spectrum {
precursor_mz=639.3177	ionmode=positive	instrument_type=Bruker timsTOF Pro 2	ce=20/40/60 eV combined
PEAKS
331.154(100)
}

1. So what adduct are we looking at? [2M+Na]+
2. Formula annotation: C18H20N4O
3. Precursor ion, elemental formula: C36H40N8NaO2+
